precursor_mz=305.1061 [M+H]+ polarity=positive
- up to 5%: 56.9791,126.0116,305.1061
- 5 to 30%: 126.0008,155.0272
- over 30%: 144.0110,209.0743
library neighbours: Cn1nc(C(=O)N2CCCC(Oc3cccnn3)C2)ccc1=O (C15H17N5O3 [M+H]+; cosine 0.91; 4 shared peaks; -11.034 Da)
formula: C14H16N4O2S
fragments: 209.0743 C10H13N2OS+; 155.0272 C6H7N2OS+; 126.0008 C5H4NOS+
smiles: Cc1nc(C(=O)N2CCCC(Oc3cnccn3)C2)cs1
instrument: Orbitrap ID-X
collision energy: NCE 15/20/60 merged
